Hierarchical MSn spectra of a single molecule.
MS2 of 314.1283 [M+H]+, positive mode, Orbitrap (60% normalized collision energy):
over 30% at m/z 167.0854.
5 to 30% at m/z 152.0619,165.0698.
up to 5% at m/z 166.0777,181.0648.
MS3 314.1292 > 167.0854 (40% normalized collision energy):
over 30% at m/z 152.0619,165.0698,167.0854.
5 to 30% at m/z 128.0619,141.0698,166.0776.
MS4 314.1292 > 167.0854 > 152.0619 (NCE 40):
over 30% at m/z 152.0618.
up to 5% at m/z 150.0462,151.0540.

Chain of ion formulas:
C20H16N3O+ -(C7H5N3O)-> C13H11+ -(CH3)-> C12H8+
Formula	C20H15N3O
Smiles	O=C(Cn1nnc2ccccc21)c1ccc(-c2ccccc2)cc1
